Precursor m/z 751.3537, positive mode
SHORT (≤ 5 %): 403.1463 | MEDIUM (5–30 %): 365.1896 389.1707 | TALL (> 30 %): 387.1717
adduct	[2M+Na]+
formula	C19H28N2O3S
instrument	Bruker timsTOF Pro 2
collision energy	20 eV
ccs	268.1
